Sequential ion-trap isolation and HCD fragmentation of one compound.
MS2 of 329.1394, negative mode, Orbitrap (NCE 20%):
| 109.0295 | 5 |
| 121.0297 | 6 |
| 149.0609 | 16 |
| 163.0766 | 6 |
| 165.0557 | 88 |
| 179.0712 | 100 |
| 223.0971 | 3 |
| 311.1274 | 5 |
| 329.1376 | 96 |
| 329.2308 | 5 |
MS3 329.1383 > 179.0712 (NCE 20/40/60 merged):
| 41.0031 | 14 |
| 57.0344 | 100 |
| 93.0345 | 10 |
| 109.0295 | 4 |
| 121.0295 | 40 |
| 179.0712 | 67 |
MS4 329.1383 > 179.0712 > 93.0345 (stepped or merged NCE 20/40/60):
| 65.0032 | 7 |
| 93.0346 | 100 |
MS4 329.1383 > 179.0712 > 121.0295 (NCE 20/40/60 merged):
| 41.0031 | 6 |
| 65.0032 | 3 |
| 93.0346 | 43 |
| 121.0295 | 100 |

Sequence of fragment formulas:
C19H21O5- -(C9H10O2)-> C10H11O3- -(C4H6O2)-> C6H5O-
C19H21O5- -(C9H10O2)-> C10H11O3- -(C3H6O)-> C7H5O2-
How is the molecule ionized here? [M-H]-
Molecular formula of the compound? C19H22O5
Origin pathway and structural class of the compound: Shikimates and Phenylpropanoids / Diarylheptanoids / Linear diarylheptanoids
Inferred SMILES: O=C(CCc1ccc(O)cc1)CC(O)CCc1ccc(O)c(O)c1
Assigned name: (5S)-7-(3,4-dihydroxyphenyl)-5-hydroxy-1-(4-hydroxyphenyl)heptan-3-one
Natural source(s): Curcuma kwangsiensis, Alnus japonica
